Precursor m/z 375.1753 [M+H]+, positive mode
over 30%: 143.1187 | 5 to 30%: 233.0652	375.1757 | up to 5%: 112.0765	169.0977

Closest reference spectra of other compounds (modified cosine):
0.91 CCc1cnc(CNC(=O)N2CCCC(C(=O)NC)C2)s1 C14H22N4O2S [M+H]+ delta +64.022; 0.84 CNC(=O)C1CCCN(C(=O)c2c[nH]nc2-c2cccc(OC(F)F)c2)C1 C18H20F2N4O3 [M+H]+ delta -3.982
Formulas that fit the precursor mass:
C15H21F3N6O2 (+0.6 ppm), C14H28F2N2O5S (-1.8 ppm), C12H30N4O5S2 (+6.0 ppm), C18H18N10 (-9.5 ppm); 89 CHNOPSFCl formulas within 10 ppm
Elemental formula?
C15H21F3N6O2
Which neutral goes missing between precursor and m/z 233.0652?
C7H14N2O
Unsaturation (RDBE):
7
Groups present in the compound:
amide, urea, piperidine, pyrimidine, trifluoromethyl
Any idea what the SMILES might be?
CNC(=O)C1CCCN(C(=O)NCCNc2nccc(C(F)(F)F)n2)C1
Chemical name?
N3-methyl-N1-(2-{[4-(trifluoromethyl)pyrimidin-2-yl]amino}ethyl)piperidine-1,3-dicarboxamide
Instrument:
Bruker timsTOF Pro 2
Energy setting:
20 eV
CCS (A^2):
182.0
